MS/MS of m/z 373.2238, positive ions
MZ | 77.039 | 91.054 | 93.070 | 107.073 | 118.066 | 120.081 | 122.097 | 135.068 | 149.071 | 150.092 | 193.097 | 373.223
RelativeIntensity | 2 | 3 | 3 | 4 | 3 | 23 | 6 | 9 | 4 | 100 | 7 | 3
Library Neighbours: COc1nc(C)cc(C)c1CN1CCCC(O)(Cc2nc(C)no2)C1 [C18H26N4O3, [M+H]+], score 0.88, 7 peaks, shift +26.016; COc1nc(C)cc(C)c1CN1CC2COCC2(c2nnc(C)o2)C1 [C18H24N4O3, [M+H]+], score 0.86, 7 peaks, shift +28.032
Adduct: [M+H]+
Formula: C20H28N4O3
Fragments: 193.097 C10H13N2O2+; 150.092 C9H12NO+; 149.071 C8H9N2O+; 122.097 C8H12N+; 120.081 C8H10N+; 118.066 C8H8N+; 107.073 C7H9N+; 91.054 C7H7+
Smiles: COc1nc(C)cc(C)c1CN(C)C(=O)c1nn(C)c2c1CC(C)OC2C
Instrument: Bruker timsTOF Pro 2
Collision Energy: stepped 20/40/60 eV
Ccs: 196.1
